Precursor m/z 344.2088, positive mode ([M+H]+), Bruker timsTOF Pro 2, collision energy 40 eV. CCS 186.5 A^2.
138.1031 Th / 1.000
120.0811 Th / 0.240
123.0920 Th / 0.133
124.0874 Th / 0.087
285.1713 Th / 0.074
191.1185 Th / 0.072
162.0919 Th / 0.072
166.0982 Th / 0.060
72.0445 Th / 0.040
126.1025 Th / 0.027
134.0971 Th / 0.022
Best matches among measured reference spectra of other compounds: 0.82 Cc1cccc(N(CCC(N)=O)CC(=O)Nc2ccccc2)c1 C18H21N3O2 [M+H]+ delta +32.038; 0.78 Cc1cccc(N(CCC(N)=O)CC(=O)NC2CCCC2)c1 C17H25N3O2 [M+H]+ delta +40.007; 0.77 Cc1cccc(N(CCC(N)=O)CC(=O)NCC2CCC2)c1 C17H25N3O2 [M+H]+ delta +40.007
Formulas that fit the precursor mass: C9H27FN9O2P (+1.7 ppm), C18H25N5O2 (+2.0 ppm), C14H30FNO7 (+2.6 ppm), C17H30ClN3O2 (-3.3 ppm), C15H29ClF3N3 (+3.8 ppm); 29 CHNOPSFCl formulas within 10 ppm
What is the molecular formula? C18H25N5O2
What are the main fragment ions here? 285.1713 C16H21N4O+, 191.1185 C11H15N2O+, 138.1031 C7H12N3+, 124.0874 C6H10N3+, 120.0811 C8H10N+
Structure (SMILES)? Cc1cccc(N(CCC(N)=O)CC(=O)Nc2c(C)nn(C)c2C)c1
